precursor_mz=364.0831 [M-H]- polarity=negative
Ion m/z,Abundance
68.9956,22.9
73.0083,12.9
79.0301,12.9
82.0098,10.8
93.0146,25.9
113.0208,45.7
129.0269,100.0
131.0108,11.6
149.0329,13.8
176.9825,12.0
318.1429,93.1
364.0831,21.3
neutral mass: 365.0909
formula: C15H18F3NO4S
fragments: 176.9825 C6H3F2O2S-, 113.0208 C6H3F2-, 93.0146 C6H2F-
smiles: c1cc(F)c(F)c(F)c1S(=O)(=O)N1CCCC(C(C)CC(=O)O)C1
instrument: Orbitrap ID-X, MSn scans merged into one pseudo-MS2
collision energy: NCE 20/30/40/60 merged
